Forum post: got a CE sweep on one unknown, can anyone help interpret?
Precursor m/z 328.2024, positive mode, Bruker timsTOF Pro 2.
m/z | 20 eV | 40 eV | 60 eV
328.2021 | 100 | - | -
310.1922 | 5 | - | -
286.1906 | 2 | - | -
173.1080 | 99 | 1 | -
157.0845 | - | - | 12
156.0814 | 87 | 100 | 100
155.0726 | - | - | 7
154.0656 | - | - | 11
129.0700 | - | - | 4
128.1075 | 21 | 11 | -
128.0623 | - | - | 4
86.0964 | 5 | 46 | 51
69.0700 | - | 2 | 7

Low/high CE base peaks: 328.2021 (C19H26N3O2+) / 156.0814 (C11H10N+).
- Which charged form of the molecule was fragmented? [M+H]+
- Interpreted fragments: 173.1080 C11H13N2+; 156.0814 C11H10N+; 154.0656 C11H8N+; 128.1075 C7H14NO+; 86.0964 C5H12N+
- Anyone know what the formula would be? C19H25N3O2
- Canonical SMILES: CC(=O)NC(C(=O)NCCc1cccc2cccnc12)C(C)(C)C
